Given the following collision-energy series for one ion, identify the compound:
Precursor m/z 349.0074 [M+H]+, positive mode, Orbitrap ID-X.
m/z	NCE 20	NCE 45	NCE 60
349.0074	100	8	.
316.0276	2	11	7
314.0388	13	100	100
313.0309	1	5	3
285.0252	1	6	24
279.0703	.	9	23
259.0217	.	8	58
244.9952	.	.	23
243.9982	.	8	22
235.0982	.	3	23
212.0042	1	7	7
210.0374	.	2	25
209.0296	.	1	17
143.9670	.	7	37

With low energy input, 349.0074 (C15H11Cl2N4S+) is the prominent product ion; with high energy input, 314.0388 (C15H11ClN4S+) is.
1. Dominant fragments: 314.0388 C15H11ClN4S+; 279.0703 C15H11N4S+; 143.9670 C5H3ClNS+
2. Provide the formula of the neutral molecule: C15H10Cl2N4S
3. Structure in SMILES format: Cc1nnc2n1-c1sc(Cl)cc1C(c1ccccc1Cl)=NC2
